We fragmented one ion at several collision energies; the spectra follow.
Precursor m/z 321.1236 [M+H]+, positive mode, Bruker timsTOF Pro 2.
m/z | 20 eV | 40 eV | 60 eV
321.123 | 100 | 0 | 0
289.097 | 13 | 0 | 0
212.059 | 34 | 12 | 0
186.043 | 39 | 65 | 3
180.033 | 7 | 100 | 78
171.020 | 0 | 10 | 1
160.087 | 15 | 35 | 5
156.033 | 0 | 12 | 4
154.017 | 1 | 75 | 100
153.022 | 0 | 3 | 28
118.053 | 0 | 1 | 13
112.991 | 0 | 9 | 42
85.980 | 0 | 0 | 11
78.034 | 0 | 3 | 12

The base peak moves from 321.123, C14H18ClN6O+, at the lowest energy to 154.017, C6H5ClN3+, at the highest.
Which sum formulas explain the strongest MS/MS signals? 289.097 C13H14ClN6+; 212.059 C9H11ClN3O+; 186.043 C7H9ClN3O+; 180.033 C8H7ClN3+; 160.087 C9H10N3+; 156.033 C6H7ClN3+; 154.017 C6H5ClN3+; 153.022 C7H6ClN2+
Top-ranked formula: C14H17ClN6O
Give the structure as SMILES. C1(OC)CC(c2nc(C3CC3)n[nH]2)N(c2ncc(Cl)cn2)C1
Which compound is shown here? 5-chloro-2-[(2S,4R)-2-(3-cyclopropyl-1H-1,2,4-triazol-5-yl)-4-methoxypyrrolidin-1-yl]pyrimidine
